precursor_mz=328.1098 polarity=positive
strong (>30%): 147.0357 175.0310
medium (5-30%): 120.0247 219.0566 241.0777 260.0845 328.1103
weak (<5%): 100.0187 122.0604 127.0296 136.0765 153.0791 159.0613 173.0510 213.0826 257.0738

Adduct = [M+H]+
Formula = C17H14FN3O3
Fragments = 219.0566 C11H8FN2O2+; 175.0310 C9H4FN2O+; 147.0357 C8H4FN2+
Groups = amide; benzene ring; morpholine; furan; aryl fluoride
Smiles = O=C(c1cc2nccnc2cc1F)N1CCOC(c2ccco2)C1
Instrument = Bruker timsTOF Pro 2
Collision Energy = 20/40/60 eV combined
Ccs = 171.5
